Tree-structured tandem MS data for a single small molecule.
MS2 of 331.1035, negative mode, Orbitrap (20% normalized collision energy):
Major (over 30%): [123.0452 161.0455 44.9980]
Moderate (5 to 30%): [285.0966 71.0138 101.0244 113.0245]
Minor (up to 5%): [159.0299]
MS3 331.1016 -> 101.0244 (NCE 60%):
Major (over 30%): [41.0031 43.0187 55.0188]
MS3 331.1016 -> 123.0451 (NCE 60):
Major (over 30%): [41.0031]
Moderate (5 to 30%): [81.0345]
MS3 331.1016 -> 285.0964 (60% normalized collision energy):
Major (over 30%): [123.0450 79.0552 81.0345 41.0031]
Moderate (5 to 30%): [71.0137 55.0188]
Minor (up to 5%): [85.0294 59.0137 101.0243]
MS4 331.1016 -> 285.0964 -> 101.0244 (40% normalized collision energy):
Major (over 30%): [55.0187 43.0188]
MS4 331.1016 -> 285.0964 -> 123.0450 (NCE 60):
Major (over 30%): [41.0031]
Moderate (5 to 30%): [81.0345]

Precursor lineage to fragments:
C14H19O9- -(C10H14O6)-> C4H5O3-
C14H19O9- -(C7H12O7)-> C7H7O2-
C14H19O9- -(CH2O2)-> C13H17O7- -(C9H12O4)-> C4H5O3-
C14H19O9- -(CH2O2)-> C13H17O7- -(C6H10O5)-> C7H7O2-
How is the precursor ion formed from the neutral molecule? [M+HCOO]-. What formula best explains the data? C13H18O7. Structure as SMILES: Cc1cc(O)cc(OC2OC(CO)C(O)C(O)C2O)c1. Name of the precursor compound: Orcinol glucoside.
